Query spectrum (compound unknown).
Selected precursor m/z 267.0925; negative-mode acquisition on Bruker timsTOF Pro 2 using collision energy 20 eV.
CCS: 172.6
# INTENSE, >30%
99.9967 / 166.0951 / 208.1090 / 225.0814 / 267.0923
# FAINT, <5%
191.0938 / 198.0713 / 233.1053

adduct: [M-H]-
formula: C11H16N4O2S
smiles: O=C(C)NC(C(=O)Nc1nncs1)C1CCCC1
name: 2-cyclopentyl-2-acetamido-N-(1,3,4-thiadiazol-2-yl)acetamide
